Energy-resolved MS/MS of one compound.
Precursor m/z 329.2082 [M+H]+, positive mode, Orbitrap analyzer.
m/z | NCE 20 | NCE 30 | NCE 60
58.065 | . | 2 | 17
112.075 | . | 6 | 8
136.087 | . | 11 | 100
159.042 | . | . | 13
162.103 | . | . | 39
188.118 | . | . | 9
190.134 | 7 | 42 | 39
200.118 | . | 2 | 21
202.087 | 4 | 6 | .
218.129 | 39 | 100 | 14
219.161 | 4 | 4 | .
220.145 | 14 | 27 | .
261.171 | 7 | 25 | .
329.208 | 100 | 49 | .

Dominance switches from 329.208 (C17H25N6O+) to 136.087 (C7H10N3+) across the collision energy range.
What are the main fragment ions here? 261.171 C14H21N4O+; 220.145 C12H18N3O+; 218.129 C12H16N3O+; 200.118 C12H14N3+; 190.134 C11H16N3+; 162.103 C9H12N3+; 136.087 C7H10N3+; 58.065 C3H8N+
What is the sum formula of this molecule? C17H24N6O
Tentative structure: c1c(C)nc(N2CCC(C(=O)NCCn3cccn3)CC2)nc1C
